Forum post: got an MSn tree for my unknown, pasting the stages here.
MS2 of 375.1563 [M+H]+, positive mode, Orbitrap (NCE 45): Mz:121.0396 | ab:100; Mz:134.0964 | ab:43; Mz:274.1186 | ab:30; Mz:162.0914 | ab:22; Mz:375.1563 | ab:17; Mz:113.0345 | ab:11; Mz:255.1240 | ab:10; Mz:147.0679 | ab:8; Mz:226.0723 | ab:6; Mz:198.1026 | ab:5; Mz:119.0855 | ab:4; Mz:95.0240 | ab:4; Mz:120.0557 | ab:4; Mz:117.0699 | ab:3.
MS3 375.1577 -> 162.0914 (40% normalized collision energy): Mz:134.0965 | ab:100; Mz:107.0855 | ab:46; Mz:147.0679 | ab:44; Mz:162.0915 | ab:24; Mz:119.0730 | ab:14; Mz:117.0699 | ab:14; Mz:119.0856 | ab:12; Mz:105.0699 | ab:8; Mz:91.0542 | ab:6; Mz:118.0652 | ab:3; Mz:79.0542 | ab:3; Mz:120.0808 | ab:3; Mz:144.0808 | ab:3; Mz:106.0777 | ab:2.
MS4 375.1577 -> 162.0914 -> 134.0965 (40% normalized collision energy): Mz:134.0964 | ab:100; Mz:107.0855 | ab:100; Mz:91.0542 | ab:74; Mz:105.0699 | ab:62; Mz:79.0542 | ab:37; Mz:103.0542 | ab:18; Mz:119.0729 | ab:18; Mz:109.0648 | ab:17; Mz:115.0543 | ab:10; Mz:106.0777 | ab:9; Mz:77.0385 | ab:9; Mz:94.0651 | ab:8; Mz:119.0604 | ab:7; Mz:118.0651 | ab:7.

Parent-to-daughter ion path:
C20H19N6O2+ -(C10H7N5O)-> C10H12NO+ -(CO)-> C9H12N+
FORMULA	C20H18N6O2
CLASS	Anilides
SMILES	Cc1ccc(C)c(NC(=O)Cn2cnc(-c3noc(-c4ccncc4)n3)c2)c1
